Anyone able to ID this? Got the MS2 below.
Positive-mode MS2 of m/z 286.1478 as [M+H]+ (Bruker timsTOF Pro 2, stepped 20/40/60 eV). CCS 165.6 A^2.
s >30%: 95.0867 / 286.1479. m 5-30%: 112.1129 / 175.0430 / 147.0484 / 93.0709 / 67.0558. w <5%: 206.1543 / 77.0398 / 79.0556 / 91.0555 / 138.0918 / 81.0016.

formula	C14H23NO3S
smiles	CS(=O)(=O)CC1(CC(=O)NC(C2CC2)C2CC2)CC1
